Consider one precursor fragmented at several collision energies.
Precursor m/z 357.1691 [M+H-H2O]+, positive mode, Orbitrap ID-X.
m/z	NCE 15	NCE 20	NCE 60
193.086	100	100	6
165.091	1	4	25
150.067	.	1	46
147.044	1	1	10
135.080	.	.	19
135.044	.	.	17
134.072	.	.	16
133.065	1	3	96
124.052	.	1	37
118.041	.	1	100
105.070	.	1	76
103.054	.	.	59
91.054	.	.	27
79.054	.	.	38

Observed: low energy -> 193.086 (C11H13O3+) base peak; high energy -> 118.041 (C8H6O+) base peak.
What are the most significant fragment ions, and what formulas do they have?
193.086 C11H13O3+; 165.091 C10H13O2+; 150.067 C9H10O2+; 135.080 C9H11O+; 135.044 C8H7O2+; 134.072 C9H10O+; 133.065 C9H9O+; 124.052 C7H8O2+
Elemental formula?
C21H26O6
Name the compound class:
Lignans, neolignans and related compounds
Compound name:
Myrislignan
Structure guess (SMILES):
C=CCc1cc(OC)c(OC(C)C(O)c2ccc(O)c(OC)c2)c(OC)c1
